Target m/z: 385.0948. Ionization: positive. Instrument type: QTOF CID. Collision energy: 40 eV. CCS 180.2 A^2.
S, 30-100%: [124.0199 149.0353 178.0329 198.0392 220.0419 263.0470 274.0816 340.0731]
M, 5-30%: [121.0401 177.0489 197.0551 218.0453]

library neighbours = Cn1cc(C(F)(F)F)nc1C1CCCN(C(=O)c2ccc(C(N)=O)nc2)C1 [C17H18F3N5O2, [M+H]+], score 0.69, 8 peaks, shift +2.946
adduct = [M+H]+
formula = C16H15F3N4O2S
smiles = NC(=O)c1ccc(C(=O)N2CCCC(c3nc(C(F)(F)F)cs3)C2)cn1
name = 5-{3-[4-(trifluoromethyl)-1,3-thiazol-2-yl]piperidine-1-carbonyl}pyridine-2-carboxamide
